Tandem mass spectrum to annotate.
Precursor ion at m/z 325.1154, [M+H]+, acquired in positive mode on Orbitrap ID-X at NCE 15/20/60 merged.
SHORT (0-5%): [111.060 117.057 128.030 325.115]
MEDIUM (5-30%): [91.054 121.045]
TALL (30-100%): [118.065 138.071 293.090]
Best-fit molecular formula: C16H15F3N2O2
What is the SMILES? COC(CNC(=O)Nc1c(F)cccc1F)c1cccc(F)c1
